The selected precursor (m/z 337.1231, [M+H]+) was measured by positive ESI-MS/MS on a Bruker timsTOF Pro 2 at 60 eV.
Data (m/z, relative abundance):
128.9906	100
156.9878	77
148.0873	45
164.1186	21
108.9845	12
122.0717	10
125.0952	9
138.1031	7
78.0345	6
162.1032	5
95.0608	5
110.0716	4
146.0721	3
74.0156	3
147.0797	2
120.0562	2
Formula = C16H18ClFN4O
Smiles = CC(C)c1nc2n(n1)CC(NC(=O)c1cc(F)cc(Cl)c1)CC2
Name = 3-chloro-5-fluoro-N-[2-(propan-2-yl)-5H,6H,7H,8H-[1,2,4]triazolo[1,5-a]pyridin-6-yl]benzamide
